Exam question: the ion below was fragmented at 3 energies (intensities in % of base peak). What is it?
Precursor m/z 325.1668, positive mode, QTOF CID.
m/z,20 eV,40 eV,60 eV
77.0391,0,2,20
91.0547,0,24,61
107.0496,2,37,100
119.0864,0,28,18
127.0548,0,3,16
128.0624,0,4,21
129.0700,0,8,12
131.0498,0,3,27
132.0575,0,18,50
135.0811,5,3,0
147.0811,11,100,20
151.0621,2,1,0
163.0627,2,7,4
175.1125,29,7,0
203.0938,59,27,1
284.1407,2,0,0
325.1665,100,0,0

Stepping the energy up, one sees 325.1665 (C18H21N4O2+) lose its lead to 107.0496 (C7H7O+).
{"adduct": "[M+H]+", "fragments": "203.0938 C10H11N4O+; 175.1125 C12H15O+; 147.0811 C10H11O+; 131.0498 C9H7O+; 129.0700 C10H9+; 128.0624 C10H8+; 127.0548 C10H7+; 119.0864 C9H11+", "formula": "C18H20N4O2", "smiles": "CCOc1ccc(C2CCCN2c2ncnc3onc(C)c23)cc1"}
